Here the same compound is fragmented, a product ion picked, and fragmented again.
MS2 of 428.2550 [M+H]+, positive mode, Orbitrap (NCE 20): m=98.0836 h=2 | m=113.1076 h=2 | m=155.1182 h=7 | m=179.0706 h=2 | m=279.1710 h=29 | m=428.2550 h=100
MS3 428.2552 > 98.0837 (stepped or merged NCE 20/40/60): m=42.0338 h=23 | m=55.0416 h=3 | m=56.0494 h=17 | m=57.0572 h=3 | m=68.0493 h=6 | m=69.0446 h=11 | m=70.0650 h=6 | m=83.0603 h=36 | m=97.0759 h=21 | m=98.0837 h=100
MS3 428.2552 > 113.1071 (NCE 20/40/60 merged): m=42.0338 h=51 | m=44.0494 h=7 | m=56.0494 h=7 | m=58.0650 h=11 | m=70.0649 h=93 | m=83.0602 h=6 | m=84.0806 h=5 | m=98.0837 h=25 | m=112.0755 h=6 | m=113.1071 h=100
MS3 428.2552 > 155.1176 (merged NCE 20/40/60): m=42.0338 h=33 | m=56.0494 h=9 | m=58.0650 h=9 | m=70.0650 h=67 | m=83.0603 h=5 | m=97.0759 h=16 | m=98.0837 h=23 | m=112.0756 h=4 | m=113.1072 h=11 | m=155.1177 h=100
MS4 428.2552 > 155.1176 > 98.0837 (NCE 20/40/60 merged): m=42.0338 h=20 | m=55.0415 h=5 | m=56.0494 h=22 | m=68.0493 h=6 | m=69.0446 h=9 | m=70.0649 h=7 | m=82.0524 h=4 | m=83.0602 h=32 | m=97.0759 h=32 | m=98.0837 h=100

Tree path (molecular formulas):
C24H34N3O4+ -(C19H24NO4)-> C5H10N2+
C24H34N3O4+ -(C18H21NO4)-> C6H13N2+
C24H34N3O4+ -(C16H19NO3)-> C8H15N2O+ -(C3H5O)-> C5H10N2+
1. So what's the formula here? C24H33N3O4
2. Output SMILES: c1ccc(C)c(NC(=O)CN2CCN(CC(O)COc3ccccc3OC)CC2)c1C
3. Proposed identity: ranolazine
